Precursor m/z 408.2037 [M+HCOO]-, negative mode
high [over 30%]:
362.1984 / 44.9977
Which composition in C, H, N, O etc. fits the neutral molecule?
C21H25N5O
Which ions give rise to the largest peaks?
362.1984 C21H24N5O-
Molecular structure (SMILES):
Cn1cc(C(=O)Nc2cnn(Cc3ccccc3)c2)c(C2CCCCC2)n1
MS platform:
Orbitrap ID-X
Which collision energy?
NCE 15%
